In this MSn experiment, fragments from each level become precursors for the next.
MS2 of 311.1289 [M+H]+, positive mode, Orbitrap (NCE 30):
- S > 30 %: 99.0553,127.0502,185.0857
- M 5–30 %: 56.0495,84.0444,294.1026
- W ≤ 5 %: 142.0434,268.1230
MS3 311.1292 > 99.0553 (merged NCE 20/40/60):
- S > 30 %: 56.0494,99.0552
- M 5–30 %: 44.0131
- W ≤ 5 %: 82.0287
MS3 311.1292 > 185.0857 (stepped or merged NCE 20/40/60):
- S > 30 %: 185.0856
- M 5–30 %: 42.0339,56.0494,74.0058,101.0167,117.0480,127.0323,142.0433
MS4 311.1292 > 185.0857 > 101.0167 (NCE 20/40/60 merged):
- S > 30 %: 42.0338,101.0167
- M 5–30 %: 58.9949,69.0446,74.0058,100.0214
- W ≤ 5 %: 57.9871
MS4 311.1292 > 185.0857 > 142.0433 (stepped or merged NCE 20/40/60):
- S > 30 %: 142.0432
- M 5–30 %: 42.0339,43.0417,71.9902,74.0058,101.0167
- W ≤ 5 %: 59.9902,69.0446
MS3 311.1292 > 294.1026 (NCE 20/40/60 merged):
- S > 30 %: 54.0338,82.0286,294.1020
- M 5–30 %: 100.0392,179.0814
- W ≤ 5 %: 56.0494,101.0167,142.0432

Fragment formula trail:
C12H19N6O2S+ -(C8H12N4OS)-> C4H7N2O+
C12H19N6O2S+ -(C5H6N2O2)-> C7H13N4S+ -(C4H8N2)-> C3H5N2S+
C12H19N6O2S+ -(C5H6N2O2)-> C7H13N4S+ -(C2H5N)-> C5H8N3S+
C12H19N6O2S+ -(H3N)-> C12H16N5O2S+
formula	C12H18N6O2S
smiles	Cc1nsc(N2CCN(C(=O)C3(NC(N)=O)CC3)CC2)n1
